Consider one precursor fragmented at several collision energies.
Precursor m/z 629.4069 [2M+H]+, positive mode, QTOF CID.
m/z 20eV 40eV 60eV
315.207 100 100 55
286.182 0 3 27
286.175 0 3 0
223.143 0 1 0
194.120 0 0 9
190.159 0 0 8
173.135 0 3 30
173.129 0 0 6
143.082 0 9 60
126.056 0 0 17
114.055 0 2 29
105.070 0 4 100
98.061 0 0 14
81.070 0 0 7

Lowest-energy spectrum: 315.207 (C19H27N2O2+) on top. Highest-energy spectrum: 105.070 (C8H9+) on top.
fragments	315.207 C19H27N2O2+; 286.182 C18H24NO2+; 173.135 C13H17+; 143.082 C6H11N2O2+; 126.056 C6H8NO2+; 114.055 C5H8NO2+; 105.070 C8H9+; 98.061 C5H8NO+
formula	C19H26N2O2
smiles	C1CCC(CNC(=O)C2CCC(=O)NC2)(c2cccc(C)c2)C1
name	N-{[1-(3-methylphenyl)cyclopentyl]methyl}-6-oxopiperidine-3-carboxamide
